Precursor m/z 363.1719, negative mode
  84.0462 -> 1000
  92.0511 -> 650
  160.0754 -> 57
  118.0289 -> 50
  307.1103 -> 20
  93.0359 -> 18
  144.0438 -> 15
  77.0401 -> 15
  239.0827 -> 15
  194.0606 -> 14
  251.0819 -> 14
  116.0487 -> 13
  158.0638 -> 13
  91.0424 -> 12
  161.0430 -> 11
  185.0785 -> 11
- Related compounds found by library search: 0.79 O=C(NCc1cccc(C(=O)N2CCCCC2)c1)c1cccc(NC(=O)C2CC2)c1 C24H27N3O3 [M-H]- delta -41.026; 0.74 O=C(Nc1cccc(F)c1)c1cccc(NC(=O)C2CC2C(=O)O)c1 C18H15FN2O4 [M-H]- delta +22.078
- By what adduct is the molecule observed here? [M-H]-
- So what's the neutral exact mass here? 364.1787
- What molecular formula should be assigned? C22H24N2O3
- What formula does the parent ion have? C22H23N2O3-
- Major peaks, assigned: 160.0754 C10H10NO-; 118.0289 C7H4NO-; 92.0511 C6H6N-; 84.0462 C4H6NO-
- Top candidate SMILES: O=C(Nc1cccc(COCC2CC2)c1)c1cccc(NC(=O)C2CC2)c1
- Which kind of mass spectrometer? Bruker timsTOF Pro 2
- Energy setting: 60 eV
- Collision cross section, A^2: 203.5
